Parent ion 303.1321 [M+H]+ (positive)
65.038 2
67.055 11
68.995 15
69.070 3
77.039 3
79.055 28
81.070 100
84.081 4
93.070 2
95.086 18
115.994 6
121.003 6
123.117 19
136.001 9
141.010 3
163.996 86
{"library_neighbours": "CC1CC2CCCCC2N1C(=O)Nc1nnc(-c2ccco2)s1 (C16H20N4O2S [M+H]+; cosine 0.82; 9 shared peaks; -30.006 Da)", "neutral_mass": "302.1242", "formula": "C14H17F3N2O2", "fragments": "163.996 C5HF3NO2+; 123.117 C9H15+; 95.086 C7H11+; 81.070 C6H9+; 79.055 C6H7+", "smiles": "CC(C)C1N(C(=O)c2conc2C(F)(F)F)CC12CCC2", "name": "1-(propan-2-yl)-2-[3-(trifluoromethyl)-1,2-oxazole-4-carbonyl]-2-azaspiro[3.3]heptane", "instrument": "Bruker timsTOF Pro 2", "collision_energy": "40 eV", "ccs": "160.9"}
